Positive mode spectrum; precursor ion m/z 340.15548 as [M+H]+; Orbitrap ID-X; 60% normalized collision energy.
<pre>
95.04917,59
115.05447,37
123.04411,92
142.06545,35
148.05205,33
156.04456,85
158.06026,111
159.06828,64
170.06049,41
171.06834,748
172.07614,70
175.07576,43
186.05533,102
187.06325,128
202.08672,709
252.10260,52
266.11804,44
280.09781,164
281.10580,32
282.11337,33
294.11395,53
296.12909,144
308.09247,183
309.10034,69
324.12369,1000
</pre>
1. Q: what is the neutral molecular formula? C20H21NO4
2. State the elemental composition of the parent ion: C20H22NO4+
3. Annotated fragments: 324.12369 C19H18NO4+, 202.08672 C12H12NO2+, 171.06834 C11H9NO+
4. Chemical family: Organoheterocyclic compounds > Isoquinolines and derivatives > Benzylisoquinolines
5. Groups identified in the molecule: methoxy; benzene ring; pyridine
6. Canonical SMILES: COc1ccc(Cc2nccc3cc(OC)c(OC)cc23)cc1OC
7. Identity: papaverine
